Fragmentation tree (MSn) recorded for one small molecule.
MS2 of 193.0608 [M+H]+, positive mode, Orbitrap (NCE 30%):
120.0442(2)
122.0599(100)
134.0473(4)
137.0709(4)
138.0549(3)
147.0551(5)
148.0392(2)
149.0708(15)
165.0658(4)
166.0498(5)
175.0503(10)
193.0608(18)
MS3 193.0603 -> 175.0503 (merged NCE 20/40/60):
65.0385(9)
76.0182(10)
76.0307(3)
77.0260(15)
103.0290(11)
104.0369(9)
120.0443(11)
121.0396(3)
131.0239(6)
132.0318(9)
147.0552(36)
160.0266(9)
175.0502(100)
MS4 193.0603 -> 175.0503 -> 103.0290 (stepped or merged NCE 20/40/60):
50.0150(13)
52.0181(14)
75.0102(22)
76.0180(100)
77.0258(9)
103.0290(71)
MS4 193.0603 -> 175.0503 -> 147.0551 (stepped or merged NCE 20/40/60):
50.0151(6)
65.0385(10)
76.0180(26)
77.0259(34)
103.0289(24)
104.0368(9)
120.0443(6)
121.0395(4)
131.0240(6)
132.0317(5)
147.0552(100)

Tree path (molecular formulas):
C9H9N2O3+ -(H2O)-> C9H7N2O2+ -(C3H4O2)-> C6H3N2+
C9H9N2O3+ -(H2O)-> C9H7N2O2+ -(CO)-> C8H7N2O+
formula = C9H8N2O3
smiles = COc1ccc2c(C(=O)O)cnn2c1
